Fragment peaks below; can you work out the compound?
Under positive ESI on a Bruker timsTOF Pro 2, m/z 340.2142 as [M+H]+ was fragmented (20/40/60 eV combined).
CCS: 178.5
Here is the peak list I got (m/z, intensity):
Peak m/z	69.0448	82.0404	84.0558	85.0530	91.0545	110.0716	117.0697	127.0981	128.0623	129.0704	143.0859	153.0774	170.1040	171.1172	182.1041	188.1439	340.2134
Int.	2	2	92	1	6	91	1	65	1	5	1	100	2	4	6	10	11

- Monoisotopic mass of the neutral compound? 339.2059
- Formula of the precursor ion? C19H26N5O+
- Which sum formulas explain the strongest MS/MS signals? 153.0774 C6H9N4O+, 110.0716 C5H8N3+, 84.0558 C3H6N3+
- How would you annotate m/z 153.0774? C6H9N4O+
- Lost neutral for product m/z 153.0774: C13H17N
- Predicted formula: C19H25N5O
- Ring/double-bond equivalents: 10
- What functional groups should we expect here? urea; benzene ring
- Identify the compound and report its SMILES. CC(NC(=O)N1CC2CCCCC21c1ccccc1)c1nncn1C
- Best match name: N-[1-(4-methyl-4H-1,2,4-triazol-3-yl)ethyl]-6-phenyl-7-azabicyclo[4.2.0]octane-7-carboxamide
